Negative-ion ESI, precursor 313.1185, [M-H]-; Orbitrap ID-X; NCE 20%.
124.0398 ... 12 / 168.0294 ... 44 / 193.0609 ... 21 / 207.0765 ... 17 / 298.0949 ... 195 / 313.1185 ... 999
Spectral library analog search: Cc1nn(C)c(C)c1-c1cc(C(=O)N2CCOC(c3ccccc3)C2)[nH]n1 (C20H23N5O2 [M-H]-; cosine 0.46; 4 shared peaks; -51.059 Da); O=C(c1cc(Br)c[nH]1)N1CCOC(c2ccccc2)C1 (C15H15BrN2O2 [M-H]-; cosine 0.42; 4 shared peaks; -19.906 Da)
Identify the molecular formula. C17H18N2O4
Annotated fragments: 298.0949 C16H14N2O4-
Neutral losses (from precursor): CH3 (a methyl radical) to 298.0949
Detected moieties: amide; methoxy; benzene ring; pyridine; morpholine
Give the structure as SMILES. COc1c[nH]c(C(=O)N2CCOC(c3ccccc3)C2)cc1=O
